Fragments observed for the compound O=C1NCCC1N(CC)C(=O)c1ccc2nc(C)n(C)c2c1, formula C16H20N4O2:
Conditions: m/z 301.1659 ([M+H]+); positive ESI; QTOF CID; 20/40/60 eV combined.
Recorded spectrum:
strong (>30%): 146.085 301.167
medium (5-30%): 131.061 145.077 202.098 216.115 218.129 228.114
weak (<5%): 104.050 160.100 172.088 173.072 175.087 190.098
Ion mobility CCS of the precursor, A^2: 191.3
